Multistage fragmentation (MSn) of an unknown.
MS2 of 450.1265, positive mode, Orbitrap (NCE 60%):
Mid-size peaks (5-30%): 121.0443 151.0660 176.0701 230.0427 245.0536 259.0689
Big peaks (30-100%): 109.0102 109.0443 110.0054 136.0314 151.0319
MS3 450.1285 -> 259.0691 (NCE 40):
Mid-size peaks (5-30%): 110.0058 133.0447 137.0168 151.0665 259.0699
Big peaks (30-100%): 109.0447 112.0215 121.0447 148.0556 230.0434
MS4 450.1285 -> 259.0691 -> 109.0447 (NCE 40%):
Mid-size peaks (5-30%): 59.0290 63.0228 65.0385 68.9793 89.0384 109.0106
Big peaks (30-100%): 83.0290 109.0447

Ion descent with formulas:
C24H21FN3O3S+ -(C10H9NO3)-> C14H12FN2S+ -(C7H6N2S)-> C7H6F+
Which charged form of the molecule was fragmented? [M+H]+. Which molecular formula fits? C24H20FN3O3S. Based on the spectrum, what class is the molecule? Organoheterocyclic compounds > Isoquinolines and derivatives > Isoquinolones and derivatives. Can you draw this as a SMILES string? O=C1NCCc2c(OCC(=O)N3N=C(c4cccs4)CC3c3ccc(F)cc3)cccc21.
